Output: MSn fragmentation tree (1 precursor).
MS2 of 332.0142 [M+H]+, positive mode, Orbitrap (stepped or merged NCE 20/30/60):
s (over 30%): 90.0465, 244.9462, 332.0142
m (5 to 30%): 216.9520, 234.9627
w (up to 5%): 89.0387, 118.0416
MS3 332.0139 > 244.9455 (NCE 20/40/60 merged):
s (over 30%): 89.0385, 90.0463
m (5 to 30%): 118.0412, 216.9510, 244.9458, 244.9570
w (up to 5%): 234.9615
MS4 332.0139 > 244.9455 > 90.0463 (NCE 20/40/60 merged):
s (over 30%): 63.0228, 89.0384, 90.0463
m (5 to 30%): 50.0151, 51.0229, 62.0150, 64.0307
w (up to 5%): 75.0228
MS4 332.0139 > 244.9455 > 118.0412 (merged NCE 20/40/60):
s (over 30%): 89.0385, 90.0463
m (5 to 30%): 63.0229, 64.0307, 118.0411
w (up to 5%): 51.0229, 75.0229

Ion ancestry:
C12H15INO2+ -(C4H9NO)-> C8H6IO+ -(CIO)-> C7H6+
C12H15INO2+ -(C4H9NO)-> C8H6IO+ -(I)-> C8H6O+
Which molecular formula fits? C12H14INO2. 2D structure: Cc1ccc(C(=O)N2CCOCC2)cc1I.
